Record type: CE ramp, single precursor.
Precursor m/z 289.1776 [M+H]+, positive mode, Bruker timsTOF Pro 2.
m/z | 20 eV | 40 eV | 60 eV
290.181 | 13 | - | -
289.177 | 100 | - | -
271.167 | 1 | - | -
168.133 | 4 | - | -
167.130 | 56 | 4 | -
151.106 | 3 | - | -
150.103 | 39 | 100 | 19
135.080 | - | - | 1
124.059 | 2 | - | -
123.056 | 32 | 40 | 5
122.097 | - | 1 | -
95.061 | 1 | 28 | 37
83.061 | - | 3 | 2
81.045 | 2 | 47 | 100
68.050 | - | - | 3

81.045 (C4H5N2+) becomes the base peak at high energy, while 289.177 (C14H21N6O+) holds that role at low energy.
1. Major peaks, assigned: 167.130 C8H15N4+; 150.103 C8H12N3+; 123.056 C6H7N2O+; 95.061 C5H7N2+; 81.045 C4H5N2+
2. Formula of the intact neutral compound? C14H20N6O
3. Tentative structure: CCc1nc2n(n1)CCCC2NC(=O)CCc1c[nH]cn1
4. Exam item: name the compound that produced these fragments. N-{2-ethyl-5H,6H,7H,8H-[1,2,4]triazolo[1,5-a]pyridin-8-yl}-3-(1H-imidazol-4-yl)propanamide
